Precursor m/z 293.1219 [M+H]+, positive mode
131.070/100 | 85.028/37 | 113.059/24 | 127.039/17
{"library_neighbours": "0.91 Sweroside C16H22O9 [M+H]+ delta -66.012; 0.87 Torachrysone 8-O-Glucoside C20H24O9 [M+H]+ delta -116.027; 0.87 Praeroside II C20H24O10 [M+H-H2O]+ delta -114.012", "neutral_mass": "292.1158", "candidate_formulas": "C13H19ClF2N2O (-2.6 ppm), C12H20O8 (-4.1 ppm), C16H20O3S (+4.5 ppm); 14 CHNOPSFCl formulas within 5 ppm", "formula": "C12H20O8", "class": "Fatty Acyls / Fatty acyl glycosides", "groups": "lactone, alcohol, glycoside", "smiles": "C1(OC2C(=O)OCC2(C)C)OC(CO)C(O)C(O)C1O", "name": "Pantoyl lactone glucoside", "instrument": "Orbitrap ID-X", "collision_energy": "stepped or merged NCE 20/45/60"}
